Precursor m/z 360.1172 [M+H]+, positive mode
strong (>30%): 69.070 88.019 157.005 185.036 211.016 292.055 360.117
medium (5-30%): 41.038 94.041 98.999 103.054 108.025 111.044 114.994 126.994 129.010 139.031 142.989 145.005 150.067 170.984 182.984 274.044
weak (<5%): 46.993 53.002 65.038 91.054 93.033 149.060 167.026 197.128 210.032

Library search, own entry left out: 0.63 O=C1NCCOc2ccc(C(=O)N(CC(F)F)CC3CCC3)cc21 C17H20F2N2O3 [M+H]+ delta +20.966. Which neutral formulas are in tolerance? C17H20ClF2NO3 (-0.2 ppm), C13H21F4N3S2 (-3.8 ppm), C18H15F2N3O3 (+4.9 ppm); 48 CHNOPSFCl formulas within 5 ppm. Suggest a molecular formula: C17H20ClF2NO3. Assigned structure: O=C(c1cc(Cl)c2c(c1)OCCCO2)N(CC(F)F)CC1CCC1. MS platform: Orbitrap ID-X. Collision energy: merged NCE 20/30/60.
